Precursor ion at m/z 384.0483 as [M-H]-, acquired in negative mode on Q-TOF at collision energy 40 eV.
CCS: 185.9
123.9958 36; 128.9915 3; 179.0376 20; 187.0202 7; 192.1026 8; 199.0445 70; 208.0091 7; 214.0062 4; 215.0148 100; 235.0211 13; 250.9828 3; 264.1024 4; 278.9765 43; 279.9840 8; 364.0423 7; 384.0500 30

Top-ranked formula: C17H17ClFNO4S. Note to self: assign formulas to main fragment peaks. 364.0423 C17H15ClNO4S-; 279.9840 C12H7ClNO3S-; 192.1026 C11H14NO2-. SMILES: O=S(=O)(Nc1cccc(OCC2CCCO2)c1)c1ccc(Cl)cc1F.
